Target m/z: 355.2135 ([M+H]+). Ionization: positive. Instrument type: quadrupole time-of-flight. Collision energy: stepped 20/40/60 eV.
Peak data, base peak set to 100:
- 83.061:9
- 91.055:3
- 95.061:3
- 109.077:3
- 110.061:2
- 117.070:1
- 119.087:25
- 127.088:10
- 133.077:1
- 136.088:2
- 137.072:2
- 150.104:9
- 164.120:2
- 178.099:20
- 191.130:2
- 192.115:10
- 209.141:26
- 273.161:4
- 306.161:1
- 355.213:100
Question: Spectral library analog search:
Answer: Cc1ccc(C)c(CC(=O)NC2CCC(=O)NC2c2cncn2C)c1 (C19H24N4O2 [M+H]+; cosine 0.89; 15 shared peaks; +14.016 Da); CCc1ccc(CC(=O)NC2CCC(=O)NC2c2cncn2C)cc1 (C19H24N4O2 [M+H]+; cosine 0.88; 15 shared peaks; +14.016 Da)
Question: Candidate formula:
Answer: C20H26N4O2
Question: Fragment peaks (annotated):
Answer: 273.161 C16H21N2O2+; 209.141 C10H17N4O+; 192.115 C10H14N3O+; 178.099 C9H12N3O+; 150.104 C8H12N3+; 127.088 C6H11N2O+; 119.087 C9H11+; 83.061 C4H7N2+
Question: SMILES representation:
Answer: c1(C2C(NC(=O)Cc3cc(C)ccc3C)CCC(=O)N2C)cncn1C
